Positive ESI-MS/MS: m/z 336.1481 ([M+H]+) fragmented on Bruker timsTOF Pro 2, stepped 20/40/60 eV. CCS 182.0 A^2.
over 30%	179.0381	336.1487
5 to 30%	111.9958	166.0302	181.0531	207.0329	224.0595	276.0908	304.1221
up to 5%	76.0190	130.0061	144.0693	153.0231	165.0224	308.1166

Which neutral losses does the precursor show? CH4O (methanol) to 304.1221
Based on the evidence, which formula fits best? C17H22ClN3O2
functional_groups: amide; methoxy; pyridine; imidazole; aryl chloride
Give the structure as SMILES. CCc1nc2ccc(Cl)cn2c1C(=O)NC(C)C1(OC)CCC1
